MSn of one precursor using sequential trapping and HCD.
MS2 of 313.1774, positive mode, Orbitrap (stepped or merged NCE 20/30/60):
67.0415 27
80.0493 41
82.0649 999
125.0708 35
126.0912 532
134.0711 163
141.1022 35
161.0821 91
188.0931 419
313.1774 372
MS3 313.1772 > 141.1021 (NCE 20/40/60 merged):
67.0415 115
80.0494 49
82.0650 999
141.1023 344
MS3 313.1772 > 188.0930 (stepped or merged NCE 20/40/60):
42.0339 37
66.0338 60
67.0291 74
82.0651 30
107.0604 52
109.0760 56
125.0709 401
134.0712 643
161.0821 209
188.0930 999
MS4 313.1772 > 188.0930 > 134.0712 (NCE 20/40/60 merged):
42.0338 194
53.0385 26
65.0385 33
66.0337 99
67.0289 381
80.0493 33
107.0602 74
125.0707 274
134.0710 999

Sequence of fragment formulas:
C16H21N6O+ -(C7H11NO)-> C9H10N5+ -(C2H2N2)-> C7H8N3+
Precursor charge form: [M+H]+
Which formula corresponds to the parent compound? C16H20N6O
Structure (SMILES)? Cc1cc(C)n2ncc(-c3noc(CCC4CCNC4)n3)c2n1
